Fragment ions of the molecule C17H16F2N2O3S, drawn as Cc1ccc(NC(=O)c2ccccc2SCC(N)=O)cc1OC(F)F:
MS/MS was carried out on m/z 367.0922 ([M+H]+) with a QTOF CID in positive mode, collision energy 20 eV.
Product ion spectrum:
strong (>30%): 152.017 166.033 194.028
medium (5-30%): 137.006 186.073 308.055 322.071 350.065
CCS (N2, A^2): 185.7
